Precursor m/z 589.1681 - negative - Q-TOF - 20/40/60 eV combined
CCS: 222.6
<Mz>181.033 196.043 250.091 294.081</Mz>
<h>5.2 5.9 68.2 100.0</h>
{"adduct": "[2M-H]-", "neutral_mass": "295.0878", "formula": "C14H17NO4S", "fragments": "294.081 C14H16NO4S-; 250.091 C13H16NO2S-; 196.043 C9H10NO2S-", "smiles": "O=C(O)C1CCN(S(=O)(=O)c2ccc3c(c2)CCC3)C1", "name": "1-(2,3-dihydro-1H-indene-5-sulfonyl)pyrrolidine-3-carboxylic acid"}
